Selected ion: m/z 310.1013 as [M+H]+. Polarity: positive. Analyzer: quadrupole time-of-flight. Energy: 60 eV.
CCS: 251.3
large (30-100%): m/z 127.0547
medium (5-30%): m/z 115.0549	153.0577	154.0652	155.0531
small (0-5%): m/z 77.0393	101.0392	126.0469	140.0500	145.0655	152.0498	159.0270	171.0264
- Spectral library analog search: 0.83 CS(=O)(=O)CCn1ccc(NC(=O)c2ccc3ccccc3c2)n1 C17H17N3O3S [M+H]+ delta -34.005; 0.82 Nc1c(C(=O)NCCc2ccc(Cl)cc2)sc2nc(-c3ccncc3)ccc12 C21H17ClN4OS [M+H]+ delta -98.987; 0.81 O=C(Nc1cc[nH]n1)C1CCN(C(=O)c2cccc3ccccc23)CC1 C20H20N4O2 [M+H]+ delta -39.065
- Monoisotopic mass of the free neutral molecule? 309.0936
- Candidate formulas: C17H15N3OS (+1.4 ppm), C9H16F5N3OS (+1.9 ppm), C6H18ClF2N7OS (-3.2 ppm); 48 CHNOPSFCl formulas within 10 ppm
- Formula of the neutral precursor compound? C17H15N3OS
- Product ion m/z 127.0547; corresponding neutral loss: C7H9N3OS
- What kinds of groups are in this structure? nitrile; thioether; benzene ring
- Structure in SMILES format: C(#N)CCC(C)Sc1nnc(-c2ccc3ccccc3c2)o1
- Proposed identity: 4-{[5-(naphthalen-2-yl)-1,3,4-oxadiazol-2-yl]sulfanyl}pentanenitrile
